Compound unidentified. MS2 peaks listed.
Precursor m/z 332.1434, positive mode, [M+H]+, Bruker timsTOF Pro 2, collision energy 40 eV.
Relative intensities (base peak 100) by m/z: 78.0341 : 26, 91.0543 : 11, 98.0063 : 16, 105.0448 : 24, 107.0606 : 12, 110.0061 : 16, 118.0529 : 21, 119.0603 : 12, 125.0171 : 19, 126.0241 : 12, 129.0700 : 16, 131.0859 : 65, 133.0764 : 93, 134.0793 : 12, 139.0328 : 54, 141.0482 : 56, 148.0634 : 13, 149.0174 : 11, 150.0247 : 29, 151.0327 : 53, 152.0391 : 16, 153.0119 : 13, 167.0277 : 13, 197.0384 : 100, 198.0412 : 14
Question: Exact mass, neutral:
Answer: 331.1354
Question: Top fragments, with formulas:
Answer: 151.0327 C7H7N2S+, 150.0247 C7H6N2S+, 141.0482 C6H9N2S+, 139.0328 C6H7N2S+, 133.0764 C8H9N2+, 131.0859 C10H11+, 105.0448 C6H5N2+, 78.0341 C5H4N+
Question: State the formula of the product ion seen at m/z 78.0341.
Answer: C5H4N+
Question: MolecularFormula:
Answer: C17H21N3O2S
Question: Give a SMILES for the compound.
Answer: Cc1ccccc1C1CCN(c2ncccc2S(N)(=O)=O)CC1
Question: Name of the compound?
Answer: 2-[4-(2-methylphenyl)piperidin-1-yl]pyridine-3-sulfonamide
